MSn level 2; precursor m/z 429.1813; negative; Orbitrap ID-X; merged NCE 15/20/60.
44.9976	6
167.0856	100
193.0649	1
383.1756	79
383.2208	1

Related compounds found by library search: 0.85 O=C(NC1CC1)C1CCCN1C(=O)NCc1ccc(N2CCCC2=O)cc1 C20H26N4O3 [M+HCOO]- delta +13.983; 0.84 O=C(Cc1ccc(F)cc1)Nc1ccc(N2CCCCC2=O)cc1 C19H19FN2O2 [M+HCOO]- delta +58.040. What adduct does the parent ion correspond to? [M+HCOO]-. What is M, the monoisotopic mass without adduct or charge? 384.1838. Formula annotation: C25H24N2O2. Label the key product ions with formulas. 383.1756 C25H23N2O2-. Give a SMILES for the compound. CC(=O)N1CCCc2cc(NC(=O)Cc3ccc(-c4ccccc4)cc3)ccc21.
